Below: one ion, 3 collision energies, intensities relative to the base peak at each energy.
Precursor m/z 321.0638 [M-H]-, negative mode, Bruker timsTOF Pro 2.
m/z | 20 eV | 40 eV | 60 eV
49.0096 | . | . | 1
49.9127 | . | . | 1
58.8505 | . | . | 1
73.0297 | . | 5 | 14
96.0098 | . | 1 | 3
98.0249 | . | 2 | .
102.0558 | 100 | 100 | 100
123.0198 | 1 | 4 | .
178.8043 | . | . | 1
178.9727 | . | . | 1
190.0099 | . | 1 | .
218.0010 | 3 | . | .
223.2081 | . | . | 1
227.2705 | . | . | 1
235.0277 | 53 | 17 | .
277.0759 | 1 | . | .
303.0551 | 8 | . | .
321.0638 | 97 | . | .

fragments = 235.0277 C11H8ClN2O2-, 102.0558 C4H8NO2-, 73.0297 C3H5O2-
formula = C15H15ClN2O4
smiles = CC(CNC(=O)Cc1coc(-c2ccc(Cl)cc2)n1)C(=O)O
name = 3-{2-[2-(4-chlorophenyl)-1,3-oxazol-4-yl]acetamido}-2-methylpropanoic acid
